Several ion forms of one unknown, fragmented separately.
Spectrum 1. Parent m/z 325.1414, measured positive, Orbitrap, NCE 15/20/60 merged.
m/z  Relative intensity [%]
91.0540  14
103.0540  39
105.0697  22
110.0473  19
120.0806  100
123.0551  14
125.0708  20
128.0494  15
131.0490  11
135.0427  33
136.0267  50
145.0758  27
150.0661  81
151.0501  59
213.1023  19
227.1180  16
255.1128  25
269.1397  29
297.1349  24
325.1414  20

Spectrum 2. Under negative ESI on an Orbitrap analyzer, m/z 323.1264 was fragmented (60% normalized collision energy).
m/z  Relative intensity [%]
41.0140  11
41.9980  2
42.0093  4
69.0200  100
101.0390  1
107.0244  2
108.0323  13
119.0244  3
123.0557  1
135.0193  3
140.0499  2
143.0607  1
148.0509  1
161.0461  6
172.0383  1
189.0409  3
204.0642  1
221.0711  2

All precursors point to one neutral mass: 324.1341 from 325.1414 as [M+H]+, 324.1337 from 323.1264 as [M-H]-.
Formula: C16H16N6O2
Fragments: from the [M-H]- precursor, 119.0244 C6H3N2O-, 108.0323 C3H2N5-, 69.0200 CHN4-
Smiles: COc1ncccc1NC(=O)C(Cc1ccccc1)n1cnnn1
